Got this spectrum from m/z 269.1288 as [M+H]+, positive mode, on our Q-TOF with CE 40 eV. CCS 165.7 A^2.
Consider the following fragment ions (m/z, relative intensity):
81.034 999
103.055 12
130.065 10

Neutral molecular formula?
C16H16N2O2
Please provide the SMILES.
C(c1ccco1)N(C)C(=O)CCc1ccc(C#N)cc1
